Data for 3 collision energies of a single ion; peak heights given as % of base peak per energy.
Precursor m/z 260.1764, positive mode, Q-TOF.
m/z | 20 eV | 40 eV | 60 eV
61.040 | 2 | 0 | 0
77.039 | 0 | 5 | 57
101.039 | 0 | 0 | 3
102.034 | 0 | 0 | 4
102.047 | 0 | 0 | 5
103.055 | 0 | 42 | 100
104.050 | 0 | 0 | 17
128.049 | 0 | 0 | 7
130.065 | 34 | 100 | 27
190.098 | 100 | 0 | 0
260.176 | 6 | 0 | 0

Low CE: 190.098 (C10H12N3O+) most intense. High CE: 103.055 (C8H7+) most intense.
ADDUCT	[M+H]+
FRAGMENTS	190.098 C10H12N3O+, 130.065 C9H8N+, 104.050 C7H6N+, 103.055 C8H7+, 77.039 C6H5+
FORMULA	C15H21N3O
NAME	1-[1-(3-cyanophenyl)ethyl]-3-(2-methylbutan-2-yl)urea
SMILES	CCC(C)(C)NC(=O)NC(C)c1cccc(C#N)c1
